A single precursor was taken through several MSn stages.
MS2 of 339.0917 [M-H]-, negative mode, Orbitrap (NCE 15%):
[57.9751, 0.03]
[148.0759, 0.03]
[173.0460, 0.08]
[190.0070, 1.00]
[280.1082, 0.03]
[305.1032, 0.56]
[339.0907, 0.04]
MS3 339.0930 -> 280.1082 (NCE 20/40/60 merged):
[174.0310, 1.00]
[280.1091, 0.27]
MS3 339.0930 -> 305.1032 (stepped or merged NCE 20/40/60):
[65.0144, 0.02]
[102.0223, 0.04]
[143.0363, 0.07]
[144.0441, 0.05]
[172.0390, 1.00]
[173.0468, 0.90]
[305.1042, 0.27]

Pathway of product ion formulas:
C17H15N4O2S- -(CHNS)-> C16H14N3O2-
C17H15N4O2S- -(H2S)-> C17H13N4O2-
1. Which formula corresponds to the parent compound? C17H16N4O2S
2. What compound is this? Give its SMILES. CCc1ccc(C(=O)NC(=S)Nc2ccc3[nH]c(=O)[nH]c3c2)cc1
